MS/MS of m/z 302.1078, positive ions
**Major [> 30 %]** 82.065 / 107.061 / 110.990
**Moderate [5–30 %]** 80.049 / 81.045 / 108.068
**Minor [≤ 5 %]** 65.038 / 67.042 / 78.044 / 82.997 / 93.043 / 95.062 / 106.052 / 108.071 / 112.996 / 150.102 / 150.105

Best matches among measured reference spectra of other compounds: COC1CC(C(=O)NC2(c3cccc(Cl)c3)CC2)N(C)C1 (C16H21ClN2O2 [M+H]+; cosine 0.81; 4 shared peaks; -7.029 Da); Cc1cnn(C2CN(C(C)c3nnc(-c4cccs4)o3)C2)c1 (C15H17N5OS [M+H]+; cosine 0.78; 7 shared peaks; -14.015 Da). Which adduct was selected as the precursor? [M+H]+. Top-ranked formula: C14H15N5OS. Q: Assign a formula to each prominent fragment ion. 150.102 C8H12N3+; 108.068 C6H8N2+; 107.061 C6H7N2+; 82.065 C5H8N+; 81.045 C4H5N2+; 80.049 C5H6N+; 67.042 C4H5N+. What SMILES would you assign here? CC(c1nnc(-c2cccs2)o1)N1CC(n2cccn2)C1. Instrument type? Bruker timsTOF Pro 2. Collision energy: 60 eV. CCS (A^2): 167.7.
